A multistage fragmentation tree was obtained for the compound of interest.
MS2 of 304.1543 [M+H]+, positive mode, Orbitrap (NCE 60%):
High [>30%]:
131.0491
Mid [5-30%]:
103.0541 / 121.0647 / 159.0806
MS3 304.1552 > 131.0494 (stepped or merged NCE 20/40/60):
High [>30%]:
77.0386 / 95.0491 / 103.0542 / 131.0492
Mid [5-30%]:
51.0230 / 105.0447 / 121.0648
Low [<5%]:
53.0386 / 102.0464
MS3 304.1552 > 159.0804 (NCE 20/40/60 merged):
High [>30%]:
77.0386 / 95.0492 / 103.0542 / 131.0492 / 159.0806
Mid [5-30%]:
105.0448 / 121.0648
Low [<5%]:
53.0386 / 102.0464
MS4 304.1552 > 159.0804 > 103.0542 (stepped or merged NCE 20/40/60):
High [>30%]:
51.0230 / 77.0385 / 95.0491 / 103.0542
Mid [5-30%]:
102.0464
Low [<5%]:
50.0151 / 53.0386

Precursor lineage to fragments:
C17H22NO4+ -(C8H15NO3)-> C9H7O+
C17H22NO4+ -(C6H11NO3)-> C11H11O+ -(C3H4O)-> C8H7+
Formula: C17H21NO4
Smiles: O=C(NC1(C(=O)O)CCOCC1)c1ccc(C2CCC2)cc1
